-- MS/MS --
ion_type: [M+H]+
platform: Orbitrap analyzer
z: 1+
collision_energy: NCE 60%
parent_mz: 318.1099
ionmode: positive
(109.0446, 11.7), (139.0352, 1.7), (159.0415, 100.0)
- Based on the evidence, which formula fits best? C18H14F3NO
- Formula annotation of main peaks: 159.0415 C8H6F3+; 109.0446 C7H6F+
- Inferred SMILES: Cc1cc(=O)n(Cc2cccc(C(F)(F)F)c2)c2ccccc12
